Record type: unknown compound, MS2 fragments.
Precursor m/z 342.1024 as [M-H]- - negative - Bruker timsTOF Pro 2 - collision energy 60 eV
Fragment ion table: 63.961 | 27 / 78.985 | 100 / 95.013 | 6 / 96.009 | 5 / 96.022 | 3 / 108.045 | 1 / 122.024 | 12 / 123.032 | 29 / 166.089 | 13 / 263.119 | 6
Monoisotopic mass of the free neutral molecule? 343.1090. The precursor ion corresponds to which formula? C15H20NO6S-. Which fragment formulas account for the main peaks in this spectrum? 166.089 C9H12NO2-; 78.985 CH3O2S-; 63.961 O2S-. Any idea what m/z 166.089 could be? C9H12NO2-. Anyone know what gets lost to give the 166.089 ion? C6H8O4S. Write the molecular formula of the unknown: C15H21NO6S. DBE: 6. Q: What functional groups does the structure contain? carboxylic acid; amide; furan. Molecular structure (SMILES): CC1(NC(=O)c2ccc(CS(C)(=O)=O)o2)CCCCC1C(=O)O.
